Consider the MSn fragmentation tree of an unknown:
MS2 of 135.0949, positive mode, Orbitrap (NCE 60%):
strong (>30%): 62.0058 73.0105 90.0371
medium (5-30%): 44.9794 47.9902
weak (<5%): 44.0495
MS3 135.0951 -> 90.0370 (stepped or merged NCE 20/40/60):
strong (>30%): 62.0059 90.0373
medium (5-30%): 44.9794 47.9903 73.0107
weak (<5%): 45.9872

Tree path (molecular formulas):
C5H15N2S+ -(C2H7N)-> C3H8NS+
{"adduct": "[M+H]+", "formula": "C5H14N2S", "class": "Amines", "smiles": "NCCCNCCS"}
